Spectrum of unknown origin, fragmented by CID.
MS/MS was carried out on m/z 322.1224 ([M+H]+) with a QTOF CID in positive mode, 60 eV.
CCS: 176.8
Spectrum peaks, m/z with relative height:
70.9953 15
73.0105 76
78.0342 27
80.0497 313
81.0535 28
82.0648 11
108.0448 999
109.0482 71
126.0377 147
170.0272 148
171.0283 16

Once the [M+H]+ adduct is accounted for, M = 322.1224 - 1.0073 = 321.1151 Da.
Of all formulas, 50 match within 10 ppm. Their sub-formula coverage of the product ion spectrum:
C15H19N3O3S +1.3 ppm, 98%
C12H20FN3O4S -2.3 ppm, 98%
C13H16FN7S -6.4 ppm, 98%
Tied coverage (C15H19N3O3S / C13H16FN7S). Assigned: C15H19N3O3S | +1.3 ppm | RDBE 8
Working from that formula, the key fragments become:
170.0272 C7H8NO2S+, loss of C8H12N2O
126.0377 C6H8NS+, loss of C9H12N2O3
108.0448 C6H6NO+, loss of C9H14N2O2S
80.0497 C5H6N+, loss of C10H14N2O3S
Best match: CCOC(=O)c1sc(C(C)NC(=O)c2cccn2C)nc1C [C15H19N3O3S]
